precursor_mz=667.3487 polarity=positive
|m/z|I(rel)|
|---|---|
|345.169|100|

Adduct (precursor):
[2M+Na]+
Theoretical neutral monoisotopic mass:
322.1794
Give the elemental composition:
C19H22N4O
Interpreted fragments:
345.169 C19H22N4NaO+
Instrument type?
Bruker timsTOF Pro 2
Collision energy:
40 eV
CCS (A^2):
250.9
